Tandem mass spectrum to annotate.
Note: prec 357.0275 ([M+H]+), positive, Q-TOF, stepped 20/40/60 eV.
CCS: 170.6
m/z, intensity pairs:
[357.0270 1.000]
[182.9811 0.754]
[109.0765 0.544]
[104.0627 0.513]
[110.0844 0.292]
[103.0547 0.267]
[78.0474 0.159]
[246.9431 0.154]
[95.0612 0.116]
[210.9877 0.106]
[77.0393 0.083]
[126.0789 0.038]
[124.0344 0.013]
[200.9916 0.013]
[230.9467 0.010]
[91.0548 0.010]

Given [M+H]+, one obtains M = 357.0275 - 1.0073 = 356.0202 Da.
The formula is C14H17BrN2O2S (+2.3 ppm, RDBE 7).
Proposed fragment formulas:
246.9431 C8H8BrO2S+, loss of C6H10N2
182.9811 C8H8Br+, loss of C6H10N2O2S
110.0844 C6H10N2+, loss of C8H8BrO2S
109.0765 C6H9N2+, loss of C8H9BrO2S
104.0627 C8H8+, loss of C6H10BrN2O2S
103.0547 C8H7+, loss of C6H11BrN2O2S
95.0612 C5H7N2+, loss of C9H11BrO2S
77.0393 C6H5+, loss of C8H13BrN2O2S; phenyl
Best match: 1-(5-bromo-2,4-dimethylbenzenesulfonyl)-2-ethyl-4-methyl-1H-imidazole (C14H17BrN2O2S), SMILES CCc1nc(C)cn1S(=O)(=O)c1cc(Br)c(C)cc1C
